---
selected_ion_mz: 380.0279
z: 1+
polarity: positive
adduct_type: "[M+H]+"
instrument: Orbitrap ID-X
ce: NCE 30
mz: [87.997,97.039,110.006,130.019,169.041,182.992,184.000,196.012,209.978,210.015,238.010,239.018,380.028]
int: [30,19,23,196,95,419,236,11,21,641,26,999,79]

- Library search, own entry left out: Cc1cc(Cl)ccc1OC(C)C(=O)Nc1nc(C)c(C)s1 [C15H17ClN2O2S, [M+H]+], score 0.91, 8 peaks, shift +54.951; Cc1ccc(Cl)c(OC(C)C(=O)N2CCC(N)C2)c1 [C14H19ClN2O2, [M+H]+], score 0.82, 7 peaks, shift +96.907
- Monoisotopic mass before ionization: 379.0216
- Predicted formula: C16H14ClN3O2S2
- Report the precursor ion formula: C16H15ClN3O2S2+
- Identify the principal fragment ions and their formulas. 210.015 C8H8N3S2+; 184.000 C6H6N3S2+; 182.992 C6H5N3S2+; 169.041 C9H10ClO+
- Annotated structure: Cc1cc(Cl)ccc1OC(C)C(=O)Nc1nnc(-c2cccs2)s1
